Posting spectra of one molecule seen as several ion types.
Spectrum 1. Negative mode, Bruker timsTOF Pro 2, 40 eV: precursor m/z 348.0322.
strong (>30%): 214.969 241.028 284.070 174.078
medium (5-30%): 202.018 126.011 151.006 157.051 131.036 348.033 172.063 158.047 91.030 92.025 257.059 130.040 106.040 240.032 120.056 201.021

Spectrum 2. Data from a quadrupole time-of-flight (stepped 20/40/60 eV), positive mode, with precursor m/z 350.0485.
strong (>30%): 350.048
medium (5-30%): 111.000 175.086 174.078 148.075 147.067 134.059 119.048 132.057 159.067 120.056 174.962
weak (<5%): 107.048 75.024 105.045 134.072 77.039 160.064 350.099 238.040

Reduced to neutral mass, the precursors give 349.0395 from 348.0322 as [M-H]-, 349.0412 from 350.0485 as [M+H]+.
Formula	C14H12ClN5O2S
Fragments	from the [M+H]+ precursor, 174.962 C6H4ClO2S+; 159.067 C8H7N4+; 147.067 C7H7N4+; 111.000 C6H4Cl+; 75.024 C6H3+
Name	4-chloro-N-[4-(1-methyl-1H-pyrazol-4-yl)pyrimidin-2-yl]benzene-1-sulfonamide
Smiles	Cn1cc(-c2ccnc(NS(=O)(=O)c3ccc(Cl)cc3)n2)cn1
